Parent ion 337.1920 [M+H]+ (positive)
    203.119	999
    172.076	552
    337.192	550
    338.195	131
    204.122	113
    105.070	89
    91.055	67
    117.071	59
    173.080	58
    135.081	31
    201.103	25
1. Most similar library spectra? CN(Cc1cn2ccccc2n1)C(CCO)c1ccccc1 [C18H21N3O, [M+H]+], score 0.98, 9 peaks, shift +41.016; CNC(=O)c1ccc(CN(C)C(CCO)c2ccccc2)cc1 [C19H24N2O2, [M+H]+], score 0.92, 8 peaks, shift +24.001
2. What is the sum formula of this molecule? C21H24N2O2
3. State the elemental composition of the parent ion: C21H25N2O2+
4. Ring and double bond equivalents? 11
5. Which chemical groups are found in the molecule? alcohol, tertiary amine, benzene ring, pyridine
6. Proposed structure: CN(Cc1cc2ccccc2n(C)c1=O)C(CCO)c1ccccc1
7. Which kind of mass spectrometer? Bruker timsTOF Pro 2
8. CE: 20 eV
9. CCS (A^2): 181.4
